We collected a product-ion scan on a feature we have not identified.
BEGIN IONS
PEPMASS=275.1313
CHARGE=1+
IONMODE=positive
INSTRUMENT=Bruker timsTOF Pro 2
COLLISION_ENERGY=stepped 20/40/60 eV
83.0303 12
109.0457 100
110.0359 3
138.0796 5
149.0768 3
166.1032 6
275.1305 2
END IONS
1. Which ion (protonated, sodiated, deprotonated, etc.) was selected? [M+H]+
2. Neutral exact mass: 274.1230
3. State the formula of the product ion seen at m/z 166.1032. C10H13FN+
4. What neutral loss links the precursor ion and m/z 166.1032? C4H3N3O
5. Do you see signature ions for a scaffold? 109.0457 = fluorobenzyl
6. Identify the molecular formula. C14H15FN4O
7. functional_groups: amide; benzene ring; aryl fluoride
8. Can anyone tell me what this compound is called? N-cyclopropyl-N-[(2-fluorophenyl)methyl]-5-methyl-2H-1,2,3-triazole-4-carboxamide
9. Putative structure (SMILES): Cc1n[nH]nc1C(=O)N(Cc1ccccc1F)C1CC1
